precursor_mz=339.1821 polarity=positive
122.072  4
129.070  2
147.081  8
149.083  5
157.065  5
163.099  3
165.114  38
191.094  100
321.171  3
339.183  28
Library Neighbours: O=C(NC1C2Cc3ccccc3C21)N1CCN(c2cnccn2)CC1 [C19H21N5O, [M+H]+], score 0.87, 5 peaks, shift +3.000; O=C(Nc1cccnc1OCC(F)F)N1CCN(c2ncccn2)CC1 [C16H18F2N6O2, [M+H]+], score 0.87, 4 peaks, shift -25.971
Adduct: [M+H]+
Formula: C19H22N4O2
Fragments: 191.094 C9H11N4O+, 165.114 C8H13N4+, 147.081 C10H11O+
Smiles: c1ccc2c(c1)CC(O)(C(=O)N1CCN(c3ncccn3)CC1)CC2
Instrument: Bruker timsTOF Pro 2
Collision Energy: 20 eV
Ccs: 180.4
